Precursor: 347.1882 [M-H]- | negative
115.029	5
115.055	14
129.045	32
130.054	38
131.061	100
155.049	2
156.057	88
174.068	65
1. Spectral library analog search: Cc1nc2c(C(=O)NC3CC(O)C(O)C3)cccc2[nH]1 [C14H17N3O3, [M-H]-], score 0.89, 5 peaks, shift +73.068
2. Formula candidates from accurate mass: C21H24N4O (+1.3 ppm), C20H29ClN2O (-3.9 ppm), C10H24N10O4 (-7.8 ppm); 35 CHNOPSFCl formulas within 10 ppm
3. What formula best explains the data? C21H24N4O
4. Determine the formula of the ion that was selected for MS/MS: C21H23N4O-
5. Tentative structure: Cc1nc2c(C(=O)NCC3(N(C)C)Cc4ccccc4C3)cccc2[nH]1
6. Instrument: Bruker timsTOF Pro 2
7. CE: 60 eV
8. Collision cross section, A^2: 187.2
